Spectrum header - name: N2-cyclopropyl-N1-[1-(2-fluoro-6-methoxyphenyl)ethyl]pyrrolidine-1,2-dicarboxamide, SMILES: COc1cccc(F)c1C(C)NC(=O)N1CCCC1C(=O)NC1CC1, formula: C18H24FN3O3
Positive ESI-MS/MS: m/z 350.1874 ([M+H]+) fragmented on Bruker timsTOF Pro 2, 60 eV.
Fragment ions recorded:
ProductMz	height
70.066	91
97.047	20
101.037	19
103.056	100
120.037	37
121.047	28
122.085	34
124.063	13
153.069	13
236.087	5
275.124	3
